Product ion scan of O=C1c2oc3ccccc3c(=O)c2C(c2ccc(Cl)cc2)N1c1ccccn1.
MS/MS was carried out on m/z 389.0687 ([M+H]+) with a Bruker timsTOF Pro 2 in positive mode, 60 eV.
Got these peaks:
267.0214	167	C16H8ClO2+
249.0664	999	C15H9N2O2+
241.0523	490
234.0676	119
221.0711	143	C14H9N2O+
215.0393	75	C12H8ClN2+
206.0820	231
205.0723	305
178.0777	124
176.0621	93
157.0407	169
149.0157	483
129.0452	118
121.0402	459	C6H5N2O+
121.0288	69
78.0343	595	C5H4N+
